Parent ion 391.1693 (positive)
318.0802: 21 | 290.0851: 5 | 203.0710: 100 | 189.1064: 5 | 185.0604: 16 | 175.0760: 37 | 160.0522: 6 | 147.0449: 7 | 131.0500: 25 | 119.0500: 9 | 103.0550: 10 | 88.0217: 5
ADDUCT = [M+H]+
FORMULA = C20H26N2O4S
PRECURSOR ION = C20H27N2O4S+
FRAGMENTS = 203.0710 C12H11O3+; 175.0760 C11H11O2+; 131.0500 C9H7O+
SMILES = CC(C)(C)NC(=O)C1CSCN1C(=O)C1CC1c1ccc2c(c1)OCCO2
INSTRUMENT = Bruker timsTOF Pro 2
COLLISION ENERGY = stepped 20/40/60 eV
CCS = 199.9
